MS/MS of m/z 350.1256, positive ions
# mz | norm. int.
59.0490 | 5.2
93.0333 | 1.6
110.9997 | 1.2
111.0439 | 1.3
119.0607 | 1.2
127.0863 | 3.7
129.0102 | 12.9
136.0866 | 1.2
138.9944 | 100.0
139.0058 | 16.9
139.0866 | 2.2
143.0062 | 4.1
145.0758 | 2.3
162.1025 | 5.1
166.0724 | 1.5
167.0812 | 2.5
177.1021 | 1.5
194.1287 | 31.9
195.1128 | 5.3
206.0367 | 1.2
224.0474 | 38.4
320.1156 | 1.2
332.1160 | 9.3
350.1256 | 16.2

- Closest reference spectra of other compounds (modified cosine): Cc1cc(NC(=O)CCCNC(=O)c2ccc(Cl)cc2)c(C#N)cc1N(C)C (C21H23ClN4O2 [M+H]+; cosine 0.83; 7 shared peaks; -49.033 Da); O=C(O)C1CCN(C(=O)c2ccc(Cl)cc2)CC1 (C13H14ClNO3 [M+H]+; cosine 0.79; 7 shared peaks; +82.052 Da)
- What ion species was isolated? [M+H]+
- Possible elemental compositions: C13H18F3N5OS (-0.3 ppm), C16H20N3O4P (-2.3 ppm), C17H20ClN3O3 (-2.9 ppm); 39 CHNOPSFCl formulas within 5 ppm
- Which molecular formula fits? C17H20ClN3O3
- Assign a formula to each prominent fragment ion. 332.1160 C17H19ClN3O2+; 224.0474 C11H11ClNO2+; 195.1128 C10H15N2O2+; 194.1287 C10H16N3O+; 162.1025 C9H12N3+; 138.9944 C7H4ClO+; 127.0863 C6H11N2O+; 59.0490 C3H7O+
- SMILES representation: COCCn1cc(C2OCCC2NC(=O)c2ccc(Cl)cc2)cn1
- Which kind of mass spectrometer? Orbitrap ID-X
- Collision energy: NCE 20/30/60 merged
